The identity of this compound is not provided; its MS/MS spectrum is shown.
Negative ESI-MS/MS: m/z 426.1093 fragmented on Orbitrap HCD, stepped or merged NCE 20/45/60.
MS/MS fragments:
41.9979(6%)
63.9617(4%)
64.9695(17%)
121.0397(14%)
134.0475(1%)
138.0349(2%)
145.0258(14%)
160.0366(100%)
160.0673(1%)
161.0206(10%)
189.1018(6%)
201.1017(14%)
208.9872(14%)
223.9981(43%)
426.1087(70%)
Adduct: [M-H]-
Formula: C19H20F3N3O3S
Groups: amide, sulfonamide, benzene ring, pyridine, piperidine, trifluoromethyl
Smiles: O=C(c1ccncc1)N1CCC(CNS(=O)(=O)c2ccc(C(F)(F)F)cc2)CC1
